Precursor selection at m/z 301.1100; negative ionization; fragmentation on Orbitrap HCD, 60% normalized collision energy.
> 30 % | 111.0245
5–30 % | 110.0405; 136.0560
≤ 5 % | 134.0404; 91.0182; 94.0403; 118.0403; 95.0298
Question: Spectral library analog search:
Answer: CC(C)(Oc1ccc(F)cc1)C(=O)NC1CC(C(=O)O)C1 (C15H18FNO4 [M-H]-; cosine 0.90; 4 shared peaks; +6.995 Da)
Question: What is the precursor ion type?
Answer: [M-H]-
Question: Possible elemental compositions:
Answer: C15H15FN4O2 (-2.1 ppm), C11H24Cl2N2O3 (+2.9 ppm), C8H12F2N10O (+3.0 ppm), C16H19N2O2P (-3.8 ppm), C12H24F2O2S2 (-4.3 ppm); 22 CHNOPSFCl formulas within 5 ppm
Question: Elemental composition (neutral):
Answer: C15H15FN4O2
Question: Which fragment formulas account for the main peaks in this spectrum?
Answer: 136.0560 C8H7FN-
Question: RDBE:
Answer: 10
Question: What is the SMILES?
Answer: O=C(COc1ccc(F)cc1)NC1CN(c2cnccn2)C1
